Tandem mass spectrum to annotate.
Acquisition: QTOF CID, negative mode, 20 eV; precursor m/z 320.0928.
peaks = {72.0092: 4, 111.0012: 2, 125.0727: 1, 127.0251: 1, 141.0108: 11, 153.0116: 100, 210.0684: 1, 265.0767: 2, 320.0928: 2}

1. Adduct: [M-H]-
2. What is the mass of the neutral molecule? 321.0993
3. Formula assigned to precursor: C14H15ClN5O2-
4. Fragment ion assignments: 153.0116 C8H6ClO-, 141.0108 C7H6ClO-
5. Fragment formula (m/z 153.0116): C8H6ClO-
6. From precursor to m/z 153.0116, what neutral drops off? C6H9N5O
7. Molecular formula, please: C14H16ClN5O2
8. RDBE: 9
9. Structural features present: amide, benzene ring, morpholine, aryl chloride
10. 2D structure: CC1COC(c2cccc(Cl)c2)CN1C(=O)Cn1cnnn1
11. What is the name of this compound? 1-[2-(3-chlorophenyl)-5-methylmorpholin-4-yl]-2-(1H-1,2,3,4-tetrazol-1-yl)ethan-1-one
